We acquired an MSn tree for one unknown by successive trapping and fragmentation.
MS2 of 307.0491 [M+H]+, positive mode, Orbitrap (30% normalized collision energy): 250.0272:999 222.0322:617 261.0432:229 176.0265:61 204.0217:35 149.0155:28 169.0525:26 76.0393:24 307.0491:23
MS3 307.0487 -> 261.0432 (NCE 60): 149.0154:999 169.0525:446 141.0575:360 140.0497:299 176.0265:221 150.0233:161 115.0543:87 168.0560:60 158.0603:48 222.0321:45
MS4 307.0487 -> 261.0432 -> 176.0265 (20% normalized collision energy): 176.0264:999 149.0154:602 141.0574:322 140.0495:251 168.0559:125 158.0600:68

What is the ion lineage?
C14H12ClN2O4+ -(CH2O2)-> C13H10ClN2O2+ -(C3H3NO2)-> C10H7ClN+
{"formula": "C14H11ClN2O4", "class": "Organic acids and derivatives > Carboxylic acids and derivatives > Amino acids, peptides, and analogues", "name": "Vadadustat", "smiles": "O=C(O)CNC(=O)c1ncc(-c2cccc(Cl)c2)cc1O"}
